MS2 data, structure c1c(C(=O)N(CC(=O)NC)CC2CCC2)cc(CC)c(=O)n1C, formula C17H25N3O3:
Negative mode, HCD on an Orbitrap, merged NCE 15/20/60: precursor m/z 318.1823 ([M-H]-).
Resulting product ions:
STRONG (> 30 %):
181.0977 [C9H13N2O2-] 261.1602 [C15H21N2O2-]
MEDIUM (5–30 %):
112.0273 [C4H4N2O2-] 135.0683 [C8H9NO-] 192.0897 [C10H12N2O2-] 204.1388 318.1819 [C17H24N3O3-]
WEAK (≤ 5 %):
136.0758 [C8H10NO-]
